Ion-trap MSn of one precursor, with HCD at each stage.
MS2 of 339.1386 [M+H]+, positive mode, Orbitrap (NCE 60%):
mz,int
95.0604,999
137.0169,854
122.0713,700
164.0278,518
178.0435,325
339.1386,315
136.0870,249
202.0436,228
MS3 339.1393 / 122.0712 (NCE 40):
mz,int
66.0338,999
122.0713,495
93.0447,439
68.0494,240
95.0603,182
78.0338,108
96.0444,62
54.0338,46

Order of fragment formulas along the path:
C17H19N6S+, minus C11H11N3S gives C6H8N3+
Which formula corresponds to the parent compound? C17H18N6S. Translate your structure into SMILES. Cc1cncnc1N1CC2CN(c3nc4cnccc4s3)CC2C1.
